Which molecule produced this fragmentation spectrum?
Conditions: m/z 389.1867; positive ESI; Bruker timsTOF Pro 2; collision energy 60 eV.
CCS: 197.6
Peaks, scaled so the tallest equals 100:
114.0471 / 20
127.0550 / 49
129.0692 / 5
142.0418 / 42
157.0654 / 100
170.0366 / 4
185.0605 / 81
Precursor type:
[M+H]+
Exact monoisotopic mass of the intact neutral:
388.1787
Assign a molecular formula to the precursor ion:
C24H25N2O3+
Formula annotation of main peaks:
185.0605 C12H9O2+; 157.0654 C11H9O+; 127.0550 C10H7+
Ion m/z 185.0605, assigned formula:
C12H9O2+
Q: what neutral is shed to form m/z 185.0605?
C12H16N2O
Candidate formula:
C24H24N2O3
Rings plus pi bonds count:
14
Functional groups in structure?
amide; lactam; methoxy; benzene ring
Identify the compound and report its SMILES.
COc1ccc(C(=O)NCC2CC(=O)N(C)C2c2ccccc2)c2ccccc12
Title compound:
4-methoxy-N-[(1-methyl-5-oxo-2-phenylpyrrolidin-3-yl)methyl]naphthalene-1-carboxamide
